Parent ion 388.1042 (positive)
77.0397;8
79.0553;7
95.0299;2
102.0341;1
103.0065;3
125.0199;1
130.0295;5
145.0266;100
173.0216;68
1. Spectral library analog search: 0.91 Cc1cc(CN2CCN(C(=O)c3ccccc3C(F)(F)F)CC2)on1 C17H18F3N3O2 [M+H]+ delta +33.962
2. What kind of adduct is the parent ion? [M+H]+
3. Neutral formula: C17H17ClF3N3O2
4. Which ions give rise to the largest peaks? 173.0216 C8H4F3O+, 145.0266 C7H4F3+
5. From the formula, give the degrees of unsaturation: 9
6. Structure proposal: O=C(NC1CC(Cn2cc(Cl)cn2)CC1O)c1ccccc1C(F)(F)F
7. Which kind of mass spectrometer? Bruker timsTOF Pro 2
8. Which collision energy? 60 eV
9. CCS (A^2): 178.7
